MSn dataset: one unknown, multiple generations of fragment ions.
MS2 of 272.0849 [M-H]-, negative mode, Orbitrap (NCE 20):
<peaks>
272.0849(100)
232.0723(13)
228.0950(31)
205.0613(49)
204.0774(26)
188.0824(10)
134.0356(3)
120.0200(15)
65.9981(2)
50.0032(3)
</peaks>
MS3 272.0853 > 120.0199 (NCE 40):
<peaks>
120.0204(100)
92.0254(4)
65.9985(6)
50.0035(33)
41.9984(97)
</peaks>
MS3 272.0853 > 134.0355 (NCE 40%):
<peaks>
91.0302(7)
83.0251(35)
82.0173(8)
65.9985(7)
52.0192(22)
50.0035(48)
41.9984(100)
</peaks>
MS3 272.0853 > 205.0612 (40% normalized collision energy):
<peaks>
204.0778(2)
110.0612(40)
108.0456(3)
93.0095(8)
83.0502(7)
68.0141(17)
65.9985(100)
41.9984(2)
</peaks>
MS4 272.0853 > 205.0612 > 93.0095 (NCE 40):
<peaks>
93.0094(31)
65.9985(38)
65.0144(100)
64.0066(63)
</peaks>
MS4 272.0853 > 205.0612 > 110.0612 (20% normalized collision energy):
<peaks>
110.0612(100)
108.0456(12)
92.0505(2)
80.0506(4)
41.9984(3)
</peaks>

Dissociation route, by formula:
C11H12F2N3O3- -(C6H10F2O2)-> C5H2N3O-
C11H12F2N3O3- -(C5H8F2O2)-> C6H4N3O-
C11H12F2N3O3- -(CH3F2N)-> C10H9N2O3- -(C6H8O2)-> C4HN2O-
C11H12F2N3O3- -(CH3F2N)-> C10H9N2O3- -(C4HNO2)-> C6H8NO-
1. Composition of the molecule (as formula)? C11H13F2N3O3
2. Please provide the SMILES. O=C(O)C1CCCN(C(=O)c2cnn(C(F)F)c2)C1
